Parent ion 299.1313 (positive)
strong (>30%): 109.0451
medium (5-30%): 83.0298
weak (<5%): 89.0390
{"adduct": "[M+H]+", "neutral_mass": "298.1230", "formula": "C16H15FN4O", "name": "N-cyclopropyl-N-[(4-fluorophenyl)methyl]-3-methyl-[1,2]oxazolo[5,4-d]pyrimidin-4-amine", "smiles": "Cc1noc2ncnc(N(Cc3ccc(F)cc3)C3CC3)c12", "instrument": "Bruker timsTOF Pro 2", "collision_energy": "60 eV", "ccs": "167.0"}
